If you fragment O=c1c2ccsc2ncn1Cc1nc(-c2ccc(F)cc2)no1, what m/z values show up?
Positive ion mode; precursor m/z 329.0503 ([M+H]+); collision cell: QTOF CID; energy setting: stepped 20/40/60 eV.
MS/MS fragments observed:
high, > 30 %:
135.0016 [C6H3N2S+]; 149.0514 [C8H6FN2+]; 165.0121 [C7H5N2OS+]; 193.0069; 329.0506 [C15H10FN4O2S+]
mid, 5–30 %:
95.0296 [C6H4F+]; 107.9907; 110.0060; 122.0399; 126.0011; 135.9857 [C6H2NOS+]; 137.0174; 138.0013; 150.9965 [C6H3N2OS+]; 167.0079; 272.0285; 301.0565 [C14H10FN4OS+]
low, ≤ 5 %:
75.0227 [C6H3+]; 98.0058; 195.0019
CCS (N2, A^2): 178.4
